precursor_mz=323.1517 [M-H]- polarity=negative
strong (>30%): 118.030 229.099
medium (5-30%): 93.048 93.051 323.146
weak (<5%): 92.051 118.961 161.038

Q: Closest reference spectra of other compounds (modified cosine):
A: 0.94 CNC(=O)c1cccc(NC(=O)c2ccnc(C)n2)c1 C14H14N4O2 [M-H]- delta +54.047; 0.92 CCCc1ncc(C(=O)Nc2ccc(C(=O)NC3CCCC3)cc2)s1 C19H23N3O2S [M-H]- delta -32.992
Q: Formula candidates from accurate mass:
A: C18H20N4O2 (+1.1 ppm), C13H20F4N4O (+5.1 ppm), C14H26ClFN2O3 (-8.1 ppm); 34 CHNOPSFCl formulas within 10 ppm
Q: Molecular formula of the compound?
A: C18H20N4O2
Q: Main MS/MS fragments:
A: 229.099 C13H13N2O2-; 118.030 C7H4NO-; 92.051 C6H6N-
Q: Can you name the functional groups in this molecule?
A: amide; benzene ring; pyrimidine
Q: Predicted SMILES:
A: Cc1nccc(C(=O)Nc2ccc(C(=O)NC3CCCC3)cc2)n1
Q: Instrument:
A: Bruker timsTOF Pro 2
Q: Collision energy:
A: 40 eV
Q: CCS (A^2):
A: 193.9
